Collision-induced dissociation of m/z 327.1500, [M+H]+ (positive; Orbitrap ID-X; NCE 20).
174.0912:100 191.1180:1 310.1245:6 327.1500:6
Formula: C19H19FN2O2
Product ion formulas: 310.1245 C19H17FNO2+, 174.0912 C11H12NO+
Enter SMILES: COc1ccc2[nH]cc(CCNC(=O)Cc3ccc(F)cc3)c2c1
